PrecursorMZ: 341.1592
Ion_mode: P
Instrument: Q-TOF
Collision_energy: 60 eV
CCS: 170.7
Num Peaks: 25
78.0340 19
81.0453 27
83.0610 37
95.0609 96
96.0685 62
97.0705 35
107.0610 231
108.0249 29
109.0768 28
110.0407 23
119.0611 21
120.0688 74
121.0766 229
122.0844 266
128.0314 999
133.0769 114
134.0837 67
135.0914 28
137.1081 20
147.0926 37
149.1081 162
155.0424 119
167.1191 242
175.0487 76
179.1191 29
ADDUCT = [M+H]+
NEUTRAL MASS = 340.1511
PRECURSOR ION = C16H20F3N4O+
FRAGMENTS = 175.0487 C7H6F3N2+, 167.1191 C9H15N2O+, 122.0844 C7H10N2+, 121.0766 C7H9N2+, 95.0609 C5H7N2+
FORMULA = C16H19F3N4O
RDBE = 8
GROUPS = aniline nitrogen; pyridine; imidazole; trifluoromethyl
NAME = N-{[(2R,3S)-2-(1-methyl-1H-imidazol-2-yl)oxan-3-yl]methyl}-3-(trifluoromethyl)pyridin-2-amine
SMILES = Cn1ccnc1C1OCCCC1CNc1ncccc1C(F)(F)F
